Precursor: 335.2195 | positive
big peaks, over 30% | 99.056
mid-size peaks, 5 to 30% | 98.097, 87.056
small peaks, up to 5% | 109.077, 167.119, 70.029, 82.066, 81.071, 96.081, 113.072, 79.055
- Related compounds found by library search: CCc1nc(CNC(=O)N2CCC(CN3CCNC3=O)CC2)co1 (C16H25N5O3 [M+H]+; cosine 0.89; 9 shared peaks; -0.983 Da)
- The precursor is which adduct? [M+H]+
- Chemical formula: C16H26N6O2
- Product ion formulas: 167.119 C9H15N2O+, 109.077 C6H9N2+, 99.056 C4H7N2O+, 98.097 C6H12N+, 87.056 C3H7N2O+
- Functional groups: urea, piperidine, pyrazole
- Give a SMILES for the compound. Cn1cc(CCNC(=O)N2CCC(CN3CCNC3=O)CC2)cn1
- Instrument: Bruker timsTOF Pro 2
- Energy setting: 60 eV
- Collision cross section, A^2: 170.1
